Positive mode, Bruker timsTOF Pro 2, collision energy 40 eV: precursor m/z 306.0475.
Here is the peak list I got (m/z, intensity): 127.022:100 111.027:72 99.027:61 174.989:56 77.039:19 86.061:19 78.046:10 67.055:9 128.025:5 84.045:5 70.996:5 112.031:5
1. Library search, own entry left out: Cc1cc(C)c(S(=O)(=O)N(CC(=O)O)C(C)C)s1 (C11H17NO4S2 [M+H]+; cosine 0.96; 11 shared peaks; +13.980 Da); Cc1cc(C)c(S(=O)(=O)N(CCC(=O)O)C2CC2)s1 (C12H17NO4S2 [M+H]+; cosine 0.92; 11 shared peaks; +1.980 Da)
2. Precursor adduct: [M+H]+
3. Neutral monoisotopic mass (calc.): 305.0392
4. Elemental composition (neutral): C11H15NO5S2
5. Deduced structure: Cc1cc(C)c(S(=O)(=O)N2CCOC(C(=O)O)C2)s1
